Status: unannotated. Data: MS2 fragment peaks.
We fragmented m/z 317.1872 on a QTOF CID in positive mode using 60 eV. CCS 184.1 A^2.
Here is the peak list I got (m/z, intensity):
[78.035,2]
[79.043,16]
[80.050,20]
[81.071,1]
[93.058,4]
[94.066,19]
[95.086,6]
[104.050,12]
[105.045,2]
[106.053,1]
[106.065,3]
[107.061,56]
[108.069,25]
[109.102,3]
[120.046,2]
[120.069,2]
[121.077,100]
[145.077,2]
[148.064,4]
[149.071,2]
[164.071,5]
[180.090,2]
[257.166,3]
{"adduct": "[M+H]+", "precursor_ion": "C18H25N2O3+", "fragments": "121.077 C7H9N2+, 108.069 C6H8N2+, 107.061 C6H7N2+, 104.050 C7H6N+, 95.086 C7H11+, 94.066 C6H8N+, 80.050 C5H6N+, 79.043 C5H5N+", "formula": "C18H24N2O3", "rdbe": "8", "groups": "ester, amide, methoxy, pyridine", "smiles": "C12CCC(C1)C(CC(=O)NC(CC(=O)OC)c1ccncc1)C2"}
